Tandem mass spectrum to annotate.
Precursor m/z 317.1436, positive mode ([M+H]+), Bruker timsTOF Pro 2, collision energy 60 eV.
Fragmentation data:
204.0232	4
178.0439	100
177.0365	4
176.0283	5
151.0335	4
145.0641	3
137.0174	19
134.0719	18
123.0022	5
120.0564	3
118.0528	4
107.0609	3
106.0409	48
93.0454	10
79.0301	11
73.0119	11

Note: [M+H]+ assumed; M = 317.1436 - 1.0073 = 316.1363 Da.
43 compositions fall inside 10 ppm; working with C16H20N4OS (+1.7 ppm; RDBE 9).
Peak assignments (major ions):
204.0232 C9H6N3OS+, loss of C7H15N
178.0439 C8H8N3S+, loss of C8H13NO
176.0283 C8H6N3S+, loss of C8H15NO
151.0335 C7H7N2S+, loss of C9H14N2O
137.0174 C6H5N2S+, loss of C10H16N2O
123.0022 C5H3N2S+, loss of C11H18N2O
79.0301 C4H3N2+, loss of C12H18N2OS
Bond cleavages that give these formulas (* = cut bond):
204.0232 *C(=O)c1sc(-c2ncccn2)nc1C
178.0439 *c1sc(-c2ncccn2)nc1C
176.0283 *c1sc(-c2ncccn2)nc1C
79.0301 *c1ncccn1
It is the C16H20N4OS compound drawn as Cc1nc(-c2ncccn2)sc1C(=O)NCC1CCCCC1.
